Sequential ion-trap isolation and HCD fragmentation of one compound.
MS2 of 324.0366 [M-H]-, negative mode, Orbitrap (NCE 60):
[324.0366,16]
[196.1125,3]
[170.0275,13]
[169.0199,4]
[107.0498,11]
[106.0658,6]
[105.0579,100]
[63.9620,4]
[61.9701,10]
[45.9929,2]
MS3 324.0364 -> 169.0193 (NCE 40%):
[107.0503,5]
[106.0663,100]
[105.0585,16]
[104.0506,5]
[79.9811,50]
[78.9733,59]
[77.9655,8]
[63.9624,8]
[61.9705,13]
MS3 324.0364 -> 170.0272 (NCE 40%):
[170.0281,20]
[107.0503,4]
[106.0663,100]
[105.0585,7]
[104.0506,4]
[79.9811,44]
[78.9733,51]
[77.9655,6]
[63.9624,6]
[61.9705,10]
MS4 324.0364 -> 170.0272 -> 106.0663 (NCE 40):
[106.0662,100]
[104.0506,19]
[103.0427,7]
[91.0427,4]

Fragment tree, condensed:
C14H14NO4S2- -(C7H7O2S)-> C7H7NO2S-
C14H14NO4S2- -(C7H6O2S)-> C7H8NO2S-
1. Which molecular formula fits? C14H15NO4S2
2. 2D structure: O=S(=O)(NS(=O)(=O)c1ccc(C)cc1)c1ccc(C)cc1
